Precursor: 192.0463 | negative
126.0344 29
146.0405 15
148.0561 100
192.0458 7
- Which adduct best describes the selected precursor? [M-H]-
- Uncharged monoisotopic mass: 193.0539
- What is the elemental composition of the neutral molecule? C10H8FNO2
- Which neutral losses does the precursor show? CO2 (carbon dioxide) to 148.0561; CH2O2 (formic acid (or H2O + CO)) to 146.0405
- Which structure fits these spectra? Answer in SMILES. O=C(O)Cc1c[nH]c2ccc(F)cc12
- Compound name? 5-Fluoroindole-3-acetic acid
- MS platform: Orbitrap ID-X
- Energy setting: NCE 15/20/60 merged
